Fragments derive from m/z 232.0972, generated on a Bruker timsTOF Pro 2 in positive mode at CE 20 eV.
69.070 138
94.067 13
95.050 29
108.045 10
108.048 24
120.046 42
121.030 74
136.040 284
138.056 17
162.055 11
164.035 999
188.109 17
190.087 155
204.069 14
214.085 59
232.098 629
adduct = [M+H-CH3OH]+
formula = C14H17NO4
fragments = 190.087 C11H12NO2+; 164.035 C8H6NO3+; 136.040 C7H6NO2+; 121.030 C7H5O2+; 69.070 C5H9+
groups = carboxylic acid; amide; methoxy; benzene ring
smiles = COC1(CC(=O)Nc2ccc(C(=O)O)cc2)CCC1
